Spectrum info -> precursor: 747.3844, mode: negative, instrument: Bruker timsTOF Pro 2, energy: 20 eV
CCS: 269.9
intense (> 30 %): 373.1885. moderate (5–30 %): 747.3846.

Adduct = [2M-H]-
Formula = C19H26N4O4
Fragments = 373.1885 C19H25N4O4-
